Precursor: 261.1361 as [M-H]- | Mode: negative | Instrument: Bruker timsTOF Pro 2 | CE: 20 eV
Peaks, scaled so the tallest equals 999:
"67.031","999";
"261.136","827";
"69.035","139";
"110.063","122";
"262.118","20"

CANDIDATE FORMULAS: C13H18N4O2 (+1.5 ppm), C10H19FN4O3 (-2.8 ppm), C8H19ClN8 (+4.8 ppm); 8 CHNOPSFCl formulas within 10 ppm
FORMULA: C13H18N4O2
SMILES: o1nc(C)c(CC(=O)NC(C)Cn2cccn2)c1C
